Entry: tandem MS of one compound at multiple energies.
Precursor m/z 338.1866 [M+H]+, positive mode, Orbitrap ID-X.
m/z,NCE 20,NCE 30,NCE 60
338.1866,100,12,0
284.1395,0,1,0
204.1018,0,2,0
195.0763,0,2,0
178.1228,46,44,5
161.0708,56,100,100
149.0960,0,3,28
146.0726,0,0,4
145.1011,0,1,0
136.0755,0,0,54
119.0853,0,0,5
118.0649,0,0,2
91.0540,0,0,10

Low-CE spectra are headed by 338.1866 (C20H24N3O2+); high-CE spectra are headed by 161.0708 (C9H9N2O+).
Fragments: 178.1228 C11H16NO+; 161.0708 C9H9N2O+; 149.0960 C10H13O+; 91.0540 C7H7+
Formula: C20H23N3O2
Smiles: COc1ccc2c(c1)CCN(C(=O)Nc1ccc3c(n1)CCC3)CC2
